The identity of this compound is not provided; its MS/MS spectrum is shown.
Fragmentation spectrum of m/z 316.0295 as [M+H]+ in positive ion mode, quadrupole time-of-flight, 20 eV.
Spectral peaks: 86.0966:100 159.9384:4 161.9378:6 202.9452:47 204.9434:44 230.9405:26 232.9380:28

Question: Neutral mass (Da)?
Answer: 315.0219
Question: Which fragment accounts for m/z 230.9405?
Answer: C6H4BrN2O3+
Question: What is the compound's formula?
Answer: C11H14BrN3O3
Question: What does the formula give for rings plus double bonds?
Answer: 6
Question: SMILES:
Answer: C1CC1N(CC)C(=O)Cn1cc(Br)c(=O)[nH]c1=O
